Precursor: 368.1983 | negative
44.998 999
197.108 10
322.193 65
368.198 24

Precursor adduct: [M+HCOO]-
What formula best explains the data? C20H25N3O
Identify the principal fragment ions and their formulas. 322.193 C20H24N3O-
Structure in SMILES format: n1ccccc1CCc1cccc(NC(=O)NC2CCCCC2)c1
Which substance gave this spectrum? N-cyclohexyl-N'-{3-[2-(2-pyridinyl)ethyl]phenyl}urea
Instrument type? Orbitrap ID-X
Which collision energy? NCE 15
